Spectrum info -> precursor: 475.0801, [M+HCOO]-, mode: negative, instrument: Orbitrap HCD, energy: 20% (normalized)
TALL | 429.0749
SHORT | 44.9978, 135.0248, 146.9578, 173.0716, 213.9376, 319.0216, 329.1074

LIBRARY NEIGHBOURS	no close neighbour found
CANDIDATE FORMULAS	C21H19FN2O3S2 (-0.5 ppm), C14H24F5O3PS2 (-1.3 ppm), C23H14F4O4 (-2.1 ppm), C10H12F5N10O2P (+3.8 ppm); 155 CHNOPSFCl formulas within 5 ppm
FORMULA	C21H19FN2O3S2
FRAGMENTS	429.0749 C21H18FN2O3S2-
NEUTRAL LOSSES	CH2O2 (formic acid from the adduct) to 429.0749
SMILES	O=C(Cc1ccc(F)cc1)Nc1ccc2c(c1)N(S(=O)(=O)c1cccs1)CCC2
